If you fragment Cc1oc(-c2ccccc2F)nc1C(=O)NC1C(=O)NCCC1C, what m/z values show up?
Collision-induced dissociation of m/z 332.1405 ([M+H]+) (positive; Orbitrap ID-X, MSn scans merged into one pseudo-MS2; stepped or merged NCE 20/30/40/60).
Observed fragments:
Abundant [> 30 %] | 84.081, 134.040, 203.062, 222.056, 286.135, 332.140
Less abundant [5–30 %] | 42.034, 43.018, 55.054, 57.013, 67.054, 107.029, 112.076, 162.035, 178.066, 314.130
